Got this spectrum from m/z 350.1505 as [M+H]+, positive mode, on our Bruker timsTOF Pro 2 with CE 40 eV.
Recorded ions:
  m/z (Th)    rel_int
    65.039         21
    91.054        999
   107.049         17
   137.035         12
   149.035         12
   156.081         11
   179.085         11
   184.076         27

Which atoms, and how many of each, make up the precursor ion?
C20H20N3O3+
Can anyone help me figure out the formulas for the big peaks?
91.054 C7H7+
Formula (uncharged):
C20H19N3O3
Key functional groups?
phenol; urea; benzene ring; pyridine
Deduced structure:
O=C(NCc1cccc(O)c1)Nc1ccc(OCc2ccccc2)nc1
